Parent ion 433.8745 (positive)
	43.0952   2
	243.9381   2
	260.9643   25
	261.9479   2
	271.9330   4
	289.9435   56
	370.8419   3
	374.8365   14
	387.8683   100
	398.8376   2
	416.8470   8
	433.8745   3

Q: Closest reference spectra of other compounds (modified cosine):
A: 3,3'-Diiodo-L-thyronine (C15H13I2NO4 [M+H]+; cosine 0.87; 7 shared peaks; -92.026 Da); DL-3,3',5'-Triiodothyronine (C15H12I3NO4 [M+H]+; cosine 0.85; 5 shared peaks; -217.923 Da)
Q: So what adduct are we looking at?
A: [M+H]+
Q: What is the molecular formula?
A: C9H9I2NO3
Q: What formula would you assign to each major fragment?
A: 416.8470 C9H7I2O3+, 387.8683 C8H8I2NO+, 370.8419 C8H5I2O+, 289.9435 C9H7IO3+, 271.9330 C9H5IO2+, 260.9643 C8H8INO+
Q: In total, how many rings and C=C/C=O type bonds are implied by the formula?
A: 5
Q: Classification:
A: Carboxylic acids and derivatives
Q: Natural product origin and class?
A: Amino acids and Peptides; Small peptides
Q: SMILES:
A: c1c(CC(N)C(=O)O)cc(I)c(O)c1I
Q: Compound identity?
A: 3,5-Diiodo-L-tyrosine
Q: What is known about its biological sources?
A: Homo sapiens
Q: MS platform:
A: Orbitrap ID-X
Q: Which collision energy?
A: 30% (normalized)
